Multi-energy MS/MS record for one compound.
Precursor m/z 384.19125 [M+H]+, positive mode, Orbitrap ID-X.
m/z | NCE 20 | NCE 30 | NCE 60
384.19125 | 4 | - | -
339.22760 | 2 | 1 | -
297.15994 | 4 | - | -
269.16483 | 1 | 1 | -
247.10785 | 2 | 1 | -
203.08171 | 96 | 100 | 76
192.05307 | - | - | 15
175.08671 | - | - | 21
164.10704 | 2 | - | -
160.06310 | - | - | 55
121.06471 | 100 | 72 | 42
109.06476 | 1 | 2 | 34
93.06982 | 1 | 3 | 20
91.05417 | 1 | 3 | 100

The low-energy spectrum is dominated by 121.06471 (C8H9O+), the high-energy spectrum by 91.05417 (C7H7+).
1. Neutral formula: C21H25N3O4
2. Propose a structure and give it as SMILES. COc1ccccc1CN(CCO)C(=O)c1ccc2c(c1)NC(=O)C(C)N2C
